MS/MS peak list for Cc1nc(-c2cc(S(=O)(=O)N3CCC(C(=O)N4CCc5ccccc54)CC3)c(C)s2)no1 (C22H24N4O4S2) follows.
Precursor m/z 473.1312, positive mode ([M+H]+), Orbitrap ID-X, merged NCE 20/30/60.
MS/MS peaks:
mz,intensity,formula
82.065,21,C5H8N+
120.081,32,C8H10N+
137.017,26,C6H5N2S+
138.001,12,C6H4NOS+
179.027,15,C8H7N2OS+
195.022,57,
207.034,12,
242.989,73,C8H7N2O3S2+
272.016,71,C9H10N3O3S2+
326.062,100,C13H16N3O3S2+
354.057,98,C14H16N3O4S2+
473.130,19,C22H25N4O4S2+
